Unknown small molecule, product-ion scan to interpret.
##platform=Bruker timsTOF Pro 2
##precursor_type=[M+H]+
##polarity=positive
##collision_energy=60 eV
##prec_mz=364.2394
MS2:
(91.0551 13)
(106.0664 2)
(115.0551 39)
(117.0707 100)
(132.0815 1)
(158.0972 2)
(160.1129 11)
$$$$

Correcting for [M+H]+, the parent compound comes out at 364.2394 - 1.0073 = 363.2321 Da.
Accurate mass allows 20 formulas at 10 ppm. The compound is C23H29N3O (+2.9 ppm, 11 rings plus double bonds).
Candidate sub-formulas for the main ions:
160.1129 C11H14N+, loss of C12H16N2O
117.0707 C9H9+, loss of C14H21N3O
115.0551 C9H7+, loss of C14H23N3O
91.0551 C7H7+, loss of C16H23N3O; benzyl/tropylium
Product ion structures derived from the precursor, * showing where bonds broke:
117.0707 *C1Cc2ccccc2C1
115.0551 *C1Cc2ccccc2C1
Thus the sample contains 2-[(2,3-dihydro-1H-inden-2-yl)(methyl)amino]-N-[(1-phenylpyrrolidin-3-yl)methyl]acetamide (C23H29N3O), drawn as CN(CC(=O)NCC1CCN(c2ccccc2)C1)C1Cc2ccccc2C1.
